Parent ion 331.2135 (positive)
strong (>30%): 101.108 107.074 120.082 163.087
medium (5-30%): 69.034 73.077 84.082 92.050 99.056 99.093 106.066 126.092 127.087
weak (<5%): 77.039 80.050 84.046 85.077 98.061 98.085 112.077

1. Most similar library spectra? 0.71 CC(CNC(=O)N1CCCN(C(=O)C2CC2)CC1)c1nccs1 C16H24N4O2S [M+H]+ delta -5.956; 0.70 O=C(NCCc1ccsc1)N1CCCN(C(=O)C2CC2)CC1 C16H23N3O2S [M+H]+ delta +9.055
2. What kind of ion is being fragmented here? [M+H]+
3. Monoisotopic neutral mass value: 330.2056
4. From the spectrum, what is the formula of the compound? C18H26N4O2
5. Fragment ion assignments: 163.087 C9H11N2O+; 127.087 C6H11N2O+; 120.082 C8H10N+; 107.074 C7H9N+; 106.066 C7H8N+; 101.108 C5H13N2+; 84.082 C5H10N+; 69.034 C4H5O+
6. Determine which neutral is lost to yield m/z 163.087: C9H16N2O
7. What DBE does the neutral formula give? 8
8. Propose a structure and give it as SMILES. Cc1ccc(CCNC(=O)N2CCCN(C(=O)C3CC3)CC2)cn1
9. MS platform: Bruker timsTOF Pro 2
10. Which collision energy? 60 eV
11. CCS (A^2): 171.6
